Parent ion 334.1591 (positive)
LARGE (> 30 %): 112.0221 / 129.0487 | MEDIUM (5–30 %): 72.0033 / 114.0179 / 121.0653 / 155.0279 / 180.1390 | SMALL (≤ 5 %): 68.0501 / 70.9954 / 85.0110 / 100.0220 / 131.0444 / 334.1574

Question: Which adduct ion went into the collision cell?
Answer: [M+H]+
Question: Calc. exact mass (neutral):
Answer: 333.1511
Question: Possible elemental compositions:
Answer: C17H23N3O2S (+2.2 ppm), C15H28NO3PS (-2.8 ppm), C10H20FN9OS (+6.8 ppm), C10H24FN3O8 (-8.8 ppm), C14H24F5NS (-9.4 ppm); 47 CHNOPSFCl formulas within 10 ppm
Question: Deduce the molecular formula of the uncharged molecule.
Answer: C17H23N3O2S
Question: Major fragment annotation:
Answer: 180.1390 C11H18NO+; 155.0279 C6H7N2OS+; 129.0487 C5H9N2S+; 121.0653 C8H9O+; 112.0221 C5H6NS+
Question: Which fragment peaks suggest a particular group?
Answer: 121.0653 = methoxybenzyl
Question: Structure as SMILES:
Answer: COc1ccc(CCC(C)NC(=O)NCc2nc(C)cs2)cc1
Question: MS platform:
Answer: Bruker timsTOF Pro 2
Question: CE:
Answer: stepped 20/40/60 eV
Question: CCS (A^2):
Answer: 174.9
